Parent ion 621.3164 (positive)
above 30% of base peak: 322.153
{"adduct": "[2M+Na]+", "formula": "C17H21N3O2", "instrument": "Bruker timsTOF Pro 2", "collision_energy": "40 eV", "ccs": "241.4"}
